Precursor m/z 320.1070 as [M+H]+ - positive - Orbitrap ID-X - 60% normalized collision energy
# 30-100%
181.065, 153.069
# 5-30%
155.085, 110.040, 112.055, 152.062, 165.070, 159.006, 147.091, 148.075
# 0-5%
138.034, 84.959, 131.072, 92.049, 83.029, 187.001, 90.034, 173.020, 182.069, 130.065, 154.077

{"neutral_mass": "319.1009", "formula": "C20H14FNO2", "precursor_ion": "C20H15FNO2+", "smiles": "O=C(Cc1coc2ccc3ccccc3c12)Nc1ccccc1F"}
